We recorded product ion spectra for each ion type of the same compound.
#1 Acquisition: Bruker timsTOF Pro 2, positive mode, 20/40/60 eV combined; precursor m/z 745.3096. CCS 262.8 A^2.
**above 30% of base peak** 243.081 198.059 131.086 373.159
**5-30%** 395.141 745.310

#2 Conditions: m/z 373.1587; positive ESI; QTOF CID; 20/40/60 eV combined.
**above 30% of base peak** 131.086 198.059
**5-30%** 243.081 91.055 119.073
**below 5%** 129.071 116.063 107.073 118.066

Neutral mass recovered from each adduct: 372.1512 from 745.3096 as [2M+H]+, 372.1514 from 373.1587 as [M+H]+.
Elemental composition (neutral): C20H24N2O3S. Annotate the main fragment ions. from the [M+H]+ precursor, 198.059 C9H12NO2S+; 131.086 C10H11+; 129.071 C10H9+; 119.073 C8H9N+; 91.055 C7H7+. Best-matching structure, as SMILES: Cc1ccc(S(C)(=O)=O)cc1NCC(=O)NC1CCCc2ccccc21.
